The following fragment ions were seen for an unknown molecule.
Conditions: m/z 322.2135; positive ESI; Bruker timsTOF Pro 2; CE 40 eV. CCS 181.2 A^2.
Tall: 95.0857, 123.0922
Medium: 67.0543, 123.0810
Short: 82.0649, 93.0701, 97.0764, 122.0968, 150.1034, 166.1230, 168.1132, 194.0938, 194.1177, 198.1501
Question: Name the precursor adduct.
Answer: [M+H]+
Question: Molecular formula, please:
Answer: C17H27N3O3
Question: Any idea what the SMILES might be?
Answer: COC(=O)C1CCCCCC1NC(=O)C(C)n1nc(C)cc1C
